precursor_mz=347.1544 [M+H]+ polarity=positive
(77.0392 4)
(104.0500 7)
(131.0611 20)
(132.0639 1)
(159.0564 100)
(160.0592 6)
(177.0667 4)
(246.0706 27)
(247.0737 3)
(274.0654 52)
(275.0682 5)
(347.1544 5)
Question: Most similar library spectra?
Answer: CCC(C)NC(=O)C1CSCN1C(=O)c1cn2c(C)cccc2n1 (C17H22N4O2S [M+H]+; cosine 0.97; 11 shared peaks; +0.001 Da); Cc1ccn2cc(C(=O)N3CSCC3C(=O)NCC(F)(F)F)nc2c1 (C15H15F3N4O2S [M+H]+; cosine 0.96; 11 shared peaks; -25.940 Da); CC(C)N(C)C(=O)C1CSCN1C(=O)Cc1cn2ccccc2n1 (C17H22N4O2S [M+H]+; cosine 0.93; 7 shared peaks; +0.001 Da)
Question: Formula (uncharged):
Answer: C17H22N4O2S
Question: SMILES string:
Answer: CCC(C)NC(=O)C1CSCN1C(=O)c1cn2ccc(C)cc2n1
Question: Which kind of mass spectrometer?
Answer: Bruker timsTOF Pro 2
Question: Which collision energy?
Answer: stepped 20/40/60 eV
Question: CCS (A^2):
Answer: 183.0
